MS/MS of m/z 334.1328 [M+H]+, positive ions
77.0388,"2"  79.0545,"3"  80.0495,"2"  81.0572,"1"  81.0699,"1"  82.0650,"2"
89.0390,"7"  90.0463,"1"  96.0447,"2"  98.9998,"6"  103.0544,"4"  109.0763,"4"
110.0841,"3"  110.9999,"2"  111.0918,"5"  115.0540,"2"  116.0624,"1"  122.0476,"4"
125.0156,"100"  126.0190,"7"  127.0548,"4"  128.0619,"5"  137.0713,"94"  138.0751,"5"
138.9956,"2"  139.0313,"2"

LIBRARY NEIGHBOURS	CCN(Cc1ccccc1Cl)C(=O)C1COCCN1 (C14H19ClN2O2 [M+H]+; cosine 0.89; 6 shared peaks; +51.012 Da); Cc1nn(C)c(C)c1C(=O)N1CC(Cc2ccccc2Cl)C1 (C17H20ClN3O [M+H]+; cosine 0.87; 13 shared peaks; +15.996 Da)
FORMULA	C17H20ClN3O2
DIAGNOSTIC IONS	125.0156 = chlorobenzyl
GROUPS	amide, alcohol, benzene ring, pyrrolidine, pyrazole, aryl chloride
SMILES	c1cc(Cl)ccc1C1C(O)CCN1C(=O)c1c(C)nn(C)c1C
INSTRUMENT	Bruker timsTOF Pro 2
COLLISION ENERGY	60 eV
